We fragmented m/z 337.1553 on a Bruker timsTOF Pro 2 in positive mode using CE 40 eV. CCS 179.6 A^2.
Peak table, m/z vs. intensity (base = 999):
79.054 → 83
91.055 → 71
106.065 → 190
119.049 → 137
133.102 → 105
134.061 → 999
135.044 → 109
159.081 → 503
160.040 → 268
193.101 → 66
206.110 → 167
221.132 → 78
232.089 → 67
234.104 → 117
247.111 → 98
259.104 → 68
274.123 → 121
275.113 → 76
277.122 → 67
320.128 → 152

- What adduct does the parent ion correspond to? [M+H]+
- Neutral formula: C20H20N2O3
- Putative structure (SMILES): Cc1ccc2c(CC(=O)NCc3cccc(C(N)=O)c3)coc2c1C
